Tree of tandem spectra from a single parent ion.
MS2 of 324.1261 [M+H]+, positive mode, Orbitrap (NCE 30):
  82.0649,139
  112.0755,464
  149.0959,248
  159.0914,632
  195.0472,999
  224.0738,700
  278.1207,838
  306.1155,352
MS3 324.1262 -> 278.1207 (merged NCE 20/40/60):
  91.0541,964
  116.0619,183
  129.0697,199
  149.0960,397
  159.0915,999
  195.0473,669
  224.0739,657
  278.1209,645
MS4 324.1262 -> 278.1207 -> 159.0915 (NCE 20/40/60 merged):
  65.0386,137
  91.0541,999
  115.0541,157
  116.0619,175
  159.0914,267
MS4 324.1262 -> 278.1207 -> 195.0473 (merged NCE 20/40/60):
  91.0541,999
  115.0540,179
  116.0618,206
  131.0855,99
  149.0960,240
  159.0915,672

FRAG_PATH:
C16H22NO4S+ -(CH2O2)-> C15H20NO2S+ -(C5H9N)-> C10H11O2S+
1. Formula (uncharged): C16H21NO4S
2. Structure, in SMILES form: O=C(O)C1CCN(S(=O)(=O)c2ccc3c(c2)CCCC3)CC1
